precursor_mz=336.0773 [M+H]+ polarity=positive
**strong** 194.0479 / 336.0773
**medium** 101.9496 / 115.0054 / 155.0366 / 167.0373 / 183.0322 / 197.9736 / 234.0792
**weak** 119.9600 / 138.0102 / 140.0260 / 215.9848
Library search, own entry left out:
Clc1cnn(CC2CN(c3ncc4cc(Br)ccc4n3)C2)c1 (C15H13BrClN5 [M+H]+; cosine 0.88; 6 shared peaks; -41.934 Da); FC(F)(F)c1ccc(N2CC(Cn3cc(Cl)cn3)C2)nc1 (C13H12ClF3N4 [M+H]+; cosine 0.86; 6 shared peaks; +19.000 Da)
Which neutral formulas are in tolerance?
C8H16F3N5O2S2 (+0.8 ppm), C15H15Cl2N5 (-1.3 ppm), C8H16F2N3O7P (+1.9 ppm), C11H15F5NO3P (-2.8 ppm), C11H10FN9OS (-3.8 ppm); 47 CHNOPSFCl formulas within 5 ppm
Formula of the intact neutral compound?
C15H15Cl2N5
Report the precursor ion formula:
C15H16Cl2N5+
Major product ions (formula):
234.0792 C12H13ClN3+, 194.0479 C9H9ClN3+, 155.0366 C7H8ClN2+
Give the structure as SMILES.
Cc1nc(N2CC(Cn3cc(Cl)cn3)C2)c(C#N)c(C)c1Cl
Instrument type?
Orbitrap ID-X
CE:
stepped or merged NCE 20/45/60
